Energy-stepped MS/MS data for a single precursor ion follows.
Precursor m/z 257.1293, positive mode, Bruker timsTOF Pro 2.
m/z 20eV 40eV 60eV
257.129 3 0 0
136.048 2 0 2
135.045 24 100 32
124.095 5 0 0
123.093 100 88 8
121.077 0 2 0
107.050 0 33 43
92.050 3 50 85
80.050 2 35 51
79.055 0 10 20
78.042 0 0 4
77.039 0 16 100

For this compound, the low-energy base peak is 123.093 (C7H11N2+) and the high-energy base peak is 77.039 (C6H5+).
- Which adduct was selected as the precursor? [M+H]+
- Peak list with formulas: 135.045 C8H7O2+, 123.093 C7H11N2+, 107.050 C7H7O+, 92.050 C6H6N+, 80.050 C5H6N+, 79.055 C6H7+, 77.039 C6H5+
- State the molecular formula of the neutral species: C15H16N2O2
- Candidate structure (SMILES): Cc1ccc(O)c(C(=O)N(C)Cc2ccccn2)c1
